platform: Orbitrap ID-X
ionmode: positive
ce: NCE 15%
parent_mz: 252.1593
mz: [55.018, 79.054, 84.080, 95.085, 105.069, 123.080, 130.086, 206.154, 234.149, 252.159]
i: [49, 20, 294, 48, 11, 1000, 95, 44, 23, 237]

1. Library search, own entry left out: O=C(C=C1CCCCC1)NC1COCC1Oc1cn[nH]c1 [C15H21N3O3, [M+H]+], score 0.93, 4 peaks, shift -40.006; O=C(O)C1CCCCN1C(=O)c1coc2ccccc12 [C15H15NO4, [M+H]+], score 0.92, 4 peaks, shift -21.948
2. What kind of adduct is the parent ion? [M+H]+
3. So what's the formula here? C14H21NO3
4. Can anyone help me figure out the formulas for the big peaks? 130.086 C6H12NO2+, 123.080 C8H11O+, 95.085 C7H11+, 84.080 C5H10N+, 55.018 C3H3O+
5. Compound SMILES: C1CCC(NC(=O)C2CC23CCCC3)(C(=O)O)C1
